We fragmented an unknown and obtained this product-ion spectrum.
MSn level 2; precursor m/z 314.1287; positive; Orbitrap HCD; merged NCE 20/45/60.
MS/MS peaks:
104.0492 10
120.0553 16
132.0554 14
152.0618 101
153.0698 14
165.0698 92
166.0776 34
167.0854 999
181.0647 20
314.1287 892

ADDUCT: [M+H]+
NEUTRAL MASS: 313.1215
FRAGMENTS: 167.0854 C13H11+; 165.0698 C13H9+; 152.0618 C12H8+
FORMULA: C20H15N3O
GROUPS: ketone; benzene ring
SMILES: c1(C(=O)Cn2nnc3ccccc32)ccc(-c2ccccc2)cc1
